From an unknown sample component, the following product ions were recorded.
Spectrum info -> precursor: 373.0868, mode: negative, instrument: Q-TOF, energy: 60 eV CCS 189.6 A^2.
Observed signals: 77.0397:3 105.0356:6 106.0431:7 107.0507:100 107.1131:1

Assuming [M-H]-, subtracting the adduct gives 373.0868 + 1.0073 = 374.0941 Da for the neutral.
Elemental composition C18H18N2O5S (+1.2 ppm, RDBE 11), picked from 149 formulas within 10 ppm.
What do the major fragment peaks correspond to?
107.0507 C7H7O-, loss of C11H10N2O4S
106.0431 C7H6O-, loss of C11H11N2O4S
105.0356 C7H5O-, loss of C11H12N2O4S
Structure: Cc1ccc(OCCNS(=O)(=O)c2ccc3c(c2)C(=O)N(C)C3=O)cc1 (C18H18N2O5S).
